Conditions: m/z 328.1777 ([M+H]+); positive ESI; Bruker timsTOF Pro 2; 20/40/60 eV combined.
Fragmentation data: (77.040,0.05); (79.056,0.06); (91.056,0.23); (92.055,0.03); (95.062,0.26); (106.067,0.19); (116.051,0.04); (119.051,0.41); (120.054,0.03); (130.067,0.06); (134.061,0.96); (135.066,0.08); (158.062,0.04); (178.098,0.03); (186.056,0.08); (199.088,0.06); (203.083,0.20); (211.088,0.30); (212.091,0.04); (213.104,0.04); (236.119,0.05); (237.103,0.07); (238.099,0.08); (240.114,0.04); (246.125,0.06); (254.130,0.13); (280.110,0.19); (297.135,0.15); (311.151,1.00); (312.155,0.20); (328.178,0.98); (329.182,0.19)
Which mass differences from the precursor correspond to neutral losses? H3N (ammonia) to 311.151
Formula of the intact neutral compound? C17H21N5O2
Double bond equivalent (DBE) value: 10
What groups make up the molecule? amide, lactam, secondary amine, benzene ring, pyrazole
SMILES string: CN1C(=O)CC(NCc2cccc(C(N)=O)c2)C1c1ccnn1C
